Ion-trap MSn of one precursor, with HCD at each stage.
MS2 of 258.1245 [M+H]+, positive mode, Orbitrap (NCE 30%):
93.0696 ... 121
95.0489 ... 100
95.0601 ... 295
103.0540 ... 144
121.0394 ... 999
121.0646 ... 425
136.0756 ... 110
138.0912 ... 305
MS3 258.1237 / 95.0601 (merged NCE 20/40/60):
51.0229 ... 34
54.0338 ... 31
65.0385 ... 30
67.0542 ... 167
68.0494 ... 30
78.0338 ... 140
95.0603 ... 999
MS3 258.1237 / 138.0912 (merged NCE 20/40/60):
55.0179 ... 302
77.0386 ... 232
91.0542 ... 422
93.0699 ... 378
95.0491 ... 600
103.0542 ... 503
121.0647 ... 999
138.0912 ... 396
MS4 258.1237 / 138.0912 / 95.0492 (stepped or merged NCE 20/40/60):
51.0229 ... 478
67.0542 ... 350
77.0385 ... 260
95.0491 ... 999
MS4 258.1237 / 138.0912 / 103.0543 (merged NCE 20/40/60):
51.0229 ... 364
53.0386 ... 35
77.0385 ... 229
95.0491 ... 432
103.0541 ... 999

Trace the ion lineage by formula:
C14H16N3O2+, minus C9H9NO2 gives C5H7N2+
C14H16N3O2+, minus C6H4N2O gives C8H12NO+, minus C2H5N gives C6H7O+
C14H16N3O2+, minus C6H4N2O gives C8H12NO+, minus H5NO gives C8H7+
1. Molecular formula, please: C14H15N3O2
2. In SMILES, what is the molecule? O=C(Nc1ccncc1)N1CCCC1c1ccco1
3. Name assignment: 2-(furan-2-yl)-N-(pyridin-4-yl)pyrrolidine-1-carboxamide
